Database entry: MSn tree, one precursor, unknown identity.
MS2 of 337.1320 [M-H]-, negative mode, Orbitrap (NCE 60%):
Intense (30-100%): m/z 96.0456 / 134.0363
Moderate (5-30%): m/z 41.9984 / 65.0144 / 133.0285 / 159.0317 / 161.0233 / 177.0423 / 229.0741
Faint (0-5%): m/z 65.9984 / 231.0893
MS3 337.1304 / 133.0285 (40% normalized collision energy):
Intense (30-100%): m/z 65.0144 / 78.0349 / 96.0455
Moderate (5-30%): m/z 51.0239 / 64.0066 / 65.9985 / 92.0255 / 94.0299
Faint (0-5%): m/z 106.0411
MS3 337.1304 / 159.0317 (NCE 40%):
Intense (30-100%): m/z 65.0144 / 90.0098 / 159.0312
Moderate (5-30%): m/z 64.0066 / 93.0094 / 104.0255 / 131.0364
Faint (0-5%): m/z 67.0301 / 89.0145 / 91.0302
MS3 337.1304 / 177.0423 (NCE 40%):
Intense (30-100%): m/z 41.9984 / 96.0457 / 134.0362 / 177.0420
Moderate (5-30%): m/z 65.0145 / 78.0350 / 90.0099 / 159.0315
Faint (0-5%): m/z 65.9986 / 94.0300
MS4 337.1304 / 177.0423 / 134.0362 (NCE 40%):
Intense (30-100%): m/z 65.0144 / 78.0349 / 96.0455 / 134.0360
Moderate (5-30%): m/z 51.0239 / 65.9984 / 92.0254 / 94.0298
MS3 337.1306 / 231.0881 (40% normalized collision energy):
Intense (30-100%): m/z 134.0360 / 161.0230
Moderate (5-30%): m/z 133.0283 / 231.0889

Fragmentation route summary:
C18H17N4O3-, minus C12H14NO2 gives C6H3N3O-
C18H17N4O3-, minus C11H14O2 gives C7H3N4O-
C18H17N4O3-, minus C11H12O gives C7H5N4O2-, minus CHNO gives C6H4N3O-
C18H17N4O3-, minus C7H6O gives C11H11N4O2-
FORMULA: C18H18N4O3
SMILES: O=C(NCC1(C(O)c2ccccc2)CC1)c1c[nH]n2c(=O)ccnc12
